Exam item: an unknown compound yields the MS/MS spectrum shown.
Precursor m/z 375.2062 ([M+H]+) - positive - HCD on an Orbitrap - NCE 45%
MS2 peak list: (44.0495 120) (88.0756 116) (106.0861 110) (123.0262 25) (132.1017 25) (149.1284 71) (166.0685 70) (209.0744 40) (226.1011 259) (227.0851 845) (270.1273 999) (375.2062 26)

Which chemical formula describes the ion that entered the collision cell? C16H31N4O4S+
Give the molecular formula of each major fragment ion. 270.1273 C12H20N3O2S+, 227.0851 C10H15N2O2S+, 226.1011 C10H16N3OS+, 88.0756 C4H10NO+, 44.0495 C2H6N+
Loss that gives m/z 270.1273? C4H11NO2
Formula: C16H30N4O4S
Functional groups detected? amide; primary amine; urea; thioether
Structure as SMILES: NCCOCCOCCNC(=O)CCCCC1SCC2NC(=O)NC21
